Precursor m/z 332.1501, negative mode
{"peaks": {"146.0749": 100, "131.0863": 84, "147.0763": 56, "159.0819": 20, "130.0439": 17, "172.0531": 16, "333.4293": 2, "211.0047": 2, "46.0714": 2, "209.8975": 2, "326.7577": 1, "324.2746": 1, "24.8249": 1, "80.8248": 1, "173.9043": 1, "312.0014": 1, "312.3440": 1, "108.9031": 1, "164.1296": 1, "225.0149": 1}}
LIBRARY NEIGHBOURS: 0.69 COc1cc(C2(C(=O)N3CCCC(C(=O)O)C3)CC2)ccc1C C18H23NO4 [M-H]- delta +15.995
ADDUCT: [M-H]-
FORMULA: C18H23NO5
PRECURSOR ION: C18H22NO5-
FRAGMENTS: 159.0819 C11H11O-, 146.0749 C10H10O-, 131.0863 C10H11-
GROUPS: carboxylic acid; amide; methoxy; benzene ring; morpholine
SMILES: COc1cc(C2(C(=O)N3CCOC(CC(=O)O)C3)CC2)ccc1C
INSTRUMENT: Bruker timsTOF Pro 2
COLLISION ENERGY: 60 eV
CCS: 257.0
